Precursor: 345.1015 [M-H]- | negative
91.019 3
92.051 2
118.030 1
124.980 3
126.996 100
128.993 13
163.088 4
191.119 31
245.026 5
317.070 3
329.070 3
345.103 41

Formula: C18H19ClN2O3
Smiles: CCN(CC)C(=O)c1cccc(NC(=O)c2cc(Cl)ccc2O)c1
Instrument: Bruker timsTOF Pro 2
Collision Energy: 40 eV
Ccs: 185.8
